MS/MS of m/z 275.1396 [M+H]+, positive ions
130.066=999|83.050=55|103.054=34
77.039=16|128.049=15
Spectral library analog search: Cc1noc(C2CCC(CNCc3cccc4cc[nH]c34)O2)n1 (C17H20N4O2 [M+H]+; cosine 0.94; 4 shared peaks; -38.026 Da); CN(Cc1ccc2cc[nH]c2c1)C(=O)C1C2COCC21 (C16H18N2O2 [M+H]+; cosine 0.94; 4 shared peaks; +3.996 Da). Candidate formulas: C15H18N2O3 (+2.1 ppm), C12H22ClF3O (+4.4 ppm), C11H22F3O2P (+5.0 ppm), C10H19ClN6O (+5.2 ppm), C15H21ClF2 (+8.5 ppm); 18 CHNOPSFCl formulas within 10 ppm. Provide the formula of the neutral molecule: C15H18N2O3. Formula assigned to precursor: C15H19N2O3+. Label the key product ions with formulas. 130.066 C9H8N+; 83.050 C5H7O+. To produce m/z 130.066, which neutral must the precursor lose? C6H11NO3. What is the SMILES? CC(C)(CC(=O)O)NC(=O)Cn1ccc2ccccc21. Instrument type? Bruker timsTOF Pro 2. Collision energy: 40 eV. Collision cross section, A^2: 163.8.
